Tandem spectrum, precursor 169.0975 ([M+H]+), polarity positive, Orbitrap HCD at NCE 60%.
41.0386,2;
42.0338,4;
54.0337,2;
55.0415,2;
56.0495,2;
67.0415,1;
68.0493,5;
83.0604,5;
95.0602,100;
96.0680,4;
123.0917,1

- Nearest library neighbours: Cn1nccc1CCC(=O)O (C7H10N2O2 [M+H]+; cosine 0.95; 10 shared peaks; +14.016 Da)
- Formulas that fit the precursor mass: C8H12N2O2 (+2.1 ppm), C5H13FN2O3 (-4.7 ppm)
- Based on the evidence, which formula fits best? C8H12N2O2
- Identify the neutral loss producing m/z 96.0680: C3H5O2
- Tentative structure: CC(Cc1ccnn1C)C(=O)O
